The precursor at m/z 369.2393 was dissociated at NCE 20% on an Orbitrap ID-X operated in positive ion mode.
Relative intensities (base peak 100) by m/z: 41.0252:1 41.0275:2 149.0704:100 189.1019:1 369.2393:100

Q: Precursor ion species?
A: [M+H]+
Q: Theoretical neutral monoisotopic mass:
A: 368.2325
Q: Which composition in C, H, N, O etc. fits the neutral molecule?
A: C20H28N6O
Q: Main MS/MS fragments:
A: 149.0704 C8H9N2O+
Q: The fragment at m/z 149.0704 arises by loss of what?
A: C12H20N4
Q: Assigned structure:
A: Cc1cc(N2CCN(C(=O)c3cccnc3N(C)C)CC2)nc(C(C)C)n1
